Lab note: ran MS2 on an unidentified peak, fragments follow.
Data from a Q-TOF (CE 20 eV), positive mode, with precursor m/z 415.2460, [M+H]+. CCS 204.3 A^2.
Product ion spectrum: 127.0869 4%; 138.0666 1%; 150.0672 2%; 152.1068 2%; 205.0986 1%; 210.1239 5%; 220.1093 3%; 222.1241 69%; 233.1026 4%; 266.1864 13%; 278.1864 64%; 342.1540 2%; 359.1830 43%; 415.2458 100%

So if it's [M+H]+, the molecule itself is 415.2460 - 1.0073 = 414.2387 Da.
Against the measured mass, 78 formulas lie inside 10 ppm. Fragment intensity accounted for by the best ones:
C21H30N6O3 +1.9 ppm, 100%
C16H31ClN10O +4.0 ppm, 100%
C15H31N10O2P +4.4 ppm, 100%
Equal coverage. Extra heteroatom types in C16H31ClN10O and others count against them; C21H30N6O3 stands (+1.9 ppm, RDBE 10).
Assigned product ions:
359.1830 C17H23N6O3+, loss of butene (C4H8)
278.1864 C15H24N3O2+, loss of C6H7N3O
266.1864 C14H24N3O2+, loss of C7H7N3O
233.1026 C11H13N4O2+, loss of C10H18N2O
222.1241 C11H16N3O2+, loss of C10H15N3O
210.1239 C10H16N3O2+, loss of C11H15N3O
127.0869 C6H11N2O+, loss of C15H20N4O2
Q: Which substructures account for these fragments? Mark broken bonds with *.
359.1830 *N1C(=O)CC(CNC(=O)c2cnnc(C)c2)C1c1cnn(CCOC)c1
278.1864 *CC1CC(=O)N(C(C)(C)C)C1c1cnn(CCOC)c1
266.1864 *C1CC(=O)N(C(C)(C)C)C1c1cnn(CCOC)c1
233.1026 *C1C(CNC(=O)c2cnnc(C)c2)CC(=O)N1*
Best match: COCCn1cc(C2C(CNC(=O)c3cnnc(C)c3)CC(=O)N2C(C)(C)C)cn1 [C21H30N6O3]
